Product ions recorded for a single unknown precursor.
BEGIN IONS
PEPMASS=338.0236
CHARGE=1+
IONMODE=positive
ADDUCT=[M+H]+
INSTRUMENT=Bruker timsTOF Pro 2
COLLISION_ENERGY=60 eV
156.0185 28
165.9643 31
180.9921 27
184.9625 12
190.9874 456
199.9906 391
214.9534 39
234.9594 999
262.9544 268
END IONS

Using [M+H]+, the arithmetic 338.0236 - 1.0073 gives 337.0163 Da for M.
Taking C13H11ClF3NO2S from the 99 candidates at 10 ppm (+3.6 ppm error, RDBE 7).
Fragment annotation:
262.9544 C10H3ClF3OS+, loss of C3H9NO
234.9594 C9H3ClF3S+, loss of C4H9NO2
214.9534 C9H2ClF2S+, loss of C4H10FNO2
Spectrum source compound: O=C(NCCCO)c1sc2cc(C(F)(F)F)ccc2c1Cl, C13H11ClF3NO2S.
